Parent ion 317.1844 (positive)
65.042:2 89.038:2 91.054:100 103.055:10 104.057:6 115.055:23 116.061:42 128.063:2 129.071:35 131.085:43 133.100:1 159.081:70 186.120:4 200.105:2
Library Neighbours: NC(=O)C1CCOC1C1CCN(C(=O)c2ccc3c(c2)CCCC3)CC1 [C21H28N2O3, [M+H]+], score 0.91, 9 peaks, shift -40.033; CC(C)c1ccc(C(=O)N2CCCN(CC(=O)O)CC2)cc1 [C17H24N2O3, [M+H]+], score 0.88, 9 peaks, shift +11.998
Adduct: [M+H]+
Formula: C18H24N2O3
Precursor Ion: C18H25N2O3+
Smiles: COCC1(C(N)=O)CCCN1C(=O)c1ccc2c(c1)CCCC2
Instrument: Bruker timsTOF Pro 2
Collision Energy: 60 eV
Ccs: 177.9
